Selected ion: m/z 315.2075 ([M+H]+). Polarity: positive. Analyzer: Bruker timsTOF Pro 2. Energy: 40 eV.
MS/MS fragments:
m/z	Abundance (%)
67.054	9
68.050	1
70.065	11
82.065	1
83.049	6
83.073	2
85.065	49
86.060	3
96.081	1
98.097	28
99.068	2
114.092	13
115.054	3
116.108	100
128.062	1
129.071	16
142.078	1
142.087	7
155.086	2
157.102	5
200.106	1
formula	C19H26N2O2
smiles	CN(CC1CCCO1)C(=O)NCC1CC12CCc1ccccc12
